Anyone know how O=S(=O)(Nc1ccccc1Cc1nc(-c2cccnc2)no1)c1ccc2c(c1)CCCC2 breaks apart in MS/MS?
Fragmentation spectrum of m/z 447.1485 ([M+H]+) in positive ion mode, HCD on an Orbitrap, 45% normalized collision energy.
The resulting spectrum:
S (30-100%) at m/z 149.0957, 159.0913, 235.0738.
M (5-30%) at m/z 79.0412 [C5H5N+], 91.0539 [C7H7+], 105.0444, 106.0520, 131.0852 [C10H11+], 195.0470 [C10H11O2S+], 207.0788, 208.0868 [C13H10N3+], 209.0945, 251.0916 [C14H11N4O+], 252.1003.
